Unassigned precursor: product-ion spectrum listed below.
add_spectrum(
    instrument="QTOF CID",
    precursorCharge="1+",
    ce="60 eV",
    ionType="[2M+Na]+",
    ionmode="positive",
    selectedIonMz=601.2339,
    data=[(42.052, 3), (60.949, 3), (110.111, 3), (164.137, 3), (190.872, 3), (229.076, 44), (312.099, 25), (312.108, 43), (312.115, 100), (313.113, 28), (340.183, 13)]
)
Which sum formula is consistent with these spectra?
C15H16FN3O2
Connectivity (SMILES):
O=C(NCCc1coc(-c2ccc(F)cc2)n1)NC1CC1
